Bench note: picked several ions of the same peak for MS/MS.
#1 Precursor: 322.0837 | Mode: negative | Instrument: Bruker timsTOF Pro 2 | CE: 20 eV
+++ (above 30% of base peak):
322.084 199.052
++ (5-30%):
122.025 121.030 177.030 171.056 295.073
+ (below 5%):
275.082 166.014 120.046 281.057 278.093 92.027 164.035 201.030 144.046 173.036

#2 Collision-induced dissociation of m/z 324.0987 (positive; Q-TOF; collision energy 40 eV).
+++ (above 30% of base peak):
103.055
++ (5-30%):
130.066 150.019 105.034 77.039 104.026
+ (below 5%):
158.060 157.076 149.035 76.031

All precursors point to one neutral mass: 323.0910 from 322.0837 as [M-H]-; 323.0914 from 324.0987 as [M+H]+.
1. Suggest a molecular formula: C17H13N3O4
2. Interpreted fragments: from the [M+H]+ precursor, 158.060 C10H8NO+, 150.019 C7H4NO3+, 130.066 C9H8N+, 105.034 C7H5O+, 77.039 C6H5+
3. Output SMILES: C(=O)(NCc1coc(-c2ccccc2)n1)c1cccc([N+](=O)[O-])c1
